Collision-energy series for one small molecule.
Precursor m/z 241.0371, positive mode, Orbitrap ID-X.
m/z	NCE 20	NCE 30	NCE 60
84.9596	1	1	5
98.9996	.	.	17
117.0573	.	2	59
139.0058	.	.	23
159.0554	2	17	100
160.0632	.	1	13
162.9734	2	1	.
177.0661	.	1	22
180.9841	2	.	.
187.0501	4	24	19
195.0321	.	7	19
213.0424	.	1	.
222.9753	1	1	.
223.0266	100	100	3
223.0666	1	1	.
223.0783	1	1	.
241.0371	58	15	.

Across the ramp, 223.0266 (C10H8ClN2O2+) is the base peak at the low end and 159.0554 (C9H7N2O+) at the high end.
1. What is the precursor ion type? [M+H]+
2. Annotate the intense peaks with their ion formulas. 223.0266 C10H8ClN2O2+; 195.0321 C9H8ClN2O+; 187.0501 C10H7N2O2+; 177.0661 C9H9N2O2+; 160.0632 C9H8N2O+; 159.0554 C9H7N2O+; 139.0058 C6H4ClN2+; 117.0573 C8H7N+
3. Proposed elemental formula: C10H9ClN2O3
4. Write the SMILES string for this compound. O=C(O)c1ccc(Cl)c(N2CCNC2=O)c1
